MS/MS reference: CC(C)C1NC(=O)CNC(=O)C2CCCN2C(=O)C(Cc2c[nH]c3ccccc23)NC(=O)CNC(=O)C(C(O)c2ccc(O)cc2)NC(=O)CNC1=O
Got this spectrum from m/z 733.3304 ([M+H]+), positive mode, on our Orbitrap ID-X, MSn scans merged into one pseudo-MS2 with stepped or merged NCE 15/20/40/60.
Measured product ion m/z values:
ms2 = [(715.320,30,"C36H43N8O8+"),(311.171,40),(162.055,18),(155.082,30),(134.060,23),(127.087,23),(72.081,18,"C4H10N+"),(70.065,100,"C4H8N+")]
